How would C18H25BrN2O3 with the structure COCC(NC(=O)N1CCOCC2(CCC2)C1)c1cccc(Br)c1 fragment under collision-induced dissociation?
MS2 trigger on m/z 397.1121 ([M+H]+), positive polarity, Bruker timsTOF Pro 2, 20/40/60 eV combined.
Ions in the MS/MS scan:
# intense [30-100%]
142.1232, 81.0699
# moderate [5-30%]
397.1128, 79.0542, 134.0733, 88.0391, 185.1285, 70.0287, 168.1024
# faint [0-5%]
365.0870, 91.0543, 77.0385
Ion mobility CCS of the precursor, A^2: 186.9
